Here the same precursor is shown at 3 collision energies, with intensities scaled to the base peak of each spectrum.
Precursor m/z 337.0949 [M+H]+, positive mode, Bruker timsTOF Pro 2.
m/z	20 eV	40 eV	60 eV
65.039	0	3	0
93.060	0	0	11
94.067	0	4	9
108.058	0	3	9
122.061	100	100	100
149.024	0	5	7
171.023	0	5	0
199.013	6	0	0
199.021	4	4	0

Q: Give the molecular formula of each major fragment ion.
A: 122.061 C7H8NO+
Q: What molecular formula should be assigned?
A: C16H17ClN2O4
Q: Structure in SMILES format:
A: COc1ccc(C(NC(=O)c2ccc(C)n2C)C(=O)O)cc1Cl
